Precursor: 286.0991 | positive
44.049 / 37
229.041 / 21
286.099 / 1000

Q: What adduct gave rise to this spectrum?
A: [M+H]+
Q: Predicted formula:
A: C17H16ClNO
Q: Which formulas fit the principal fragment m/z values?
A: 44.049 C2H6N+
Q: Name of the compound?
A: Asenapine
Q: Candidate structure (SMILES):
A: CN1CC2c3ccccc3Oc3ccc(Cl)cc3C2C1
Q: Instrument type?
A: Orbitrap ID-X
Q: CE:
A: NCE 20
